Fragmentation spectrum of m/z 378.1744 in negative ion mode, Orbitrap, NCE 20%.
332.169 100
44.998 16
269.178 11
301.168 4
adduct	[M+HCOO]-
formula	C19H27NO2S
fragments	332.169 C19H26NO2S-; 269.178 C18H23NO-
smiles	C[S+]([O-])Cc1cccc(NC(=O)C2CCC3CCCCC3C2)c1
